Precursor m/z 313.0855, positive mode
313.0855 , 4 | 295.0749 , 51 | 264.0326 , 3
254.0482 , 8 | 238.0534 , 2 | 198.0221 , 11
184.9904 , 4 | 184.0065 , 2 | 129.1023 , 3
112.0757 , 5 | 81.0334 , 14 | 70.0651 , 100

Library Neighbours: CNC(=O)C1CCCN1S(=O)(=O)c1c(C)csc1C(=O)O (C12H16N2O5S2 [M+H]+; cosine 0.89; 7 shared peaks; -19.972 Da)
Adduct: [M+H]+
Candidate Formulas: C13H16N2O5S (+0.7 ppm), C11H18FO7P (+2.6 ppm), C8H17ClN6O3S (+3.5 ppm), C14H18ClN2O2P (-3.9 ppm), C10H14F2N2O7 (+4.2 ppm); 33 CHNOPSFCl formulas within 5 ppm
Formula: C13H16N2O5S
Precursor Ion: C13H17N2O5S+
Fragments: 295.0749 C13H15N2O4S+, 81.0334 C5H5O+, 70.0651 C4H8N+
Neutral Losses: H2O (water) to 295.0749
Smiles: CNC(=O)C1CCCN1S(=O)(=O)c1ccccc1C(=O)O
Instrument: Orbitrap ID-X
Collision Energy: NCE 15%
